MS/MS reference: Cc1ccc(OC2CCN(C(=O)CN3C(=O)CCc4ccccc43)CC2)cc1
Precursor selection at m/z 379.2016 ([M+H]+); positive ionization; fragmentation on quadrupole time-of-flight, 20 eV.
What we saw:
132.0815 4 C9H10N+
160.0762 46 C10H10NO+
188.0711 100 C11H10NO2+
192.1388 20 C12H18NO+
